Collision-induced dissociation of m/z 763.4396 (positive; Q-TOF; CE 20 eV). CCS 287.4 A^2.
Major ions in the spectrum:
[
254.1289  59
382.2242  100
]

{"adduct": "[2M+H]+", "formula": "C21H27N5O2", "fragments": "382.2242 C21H28N5O2+; 254.1289 C15H16N3O+", "smiles": "CC(=O)N1CCN(Cc2ccc(NC(=O)c3cc(C4CC4)n(C)n3)cc2)CC1"}
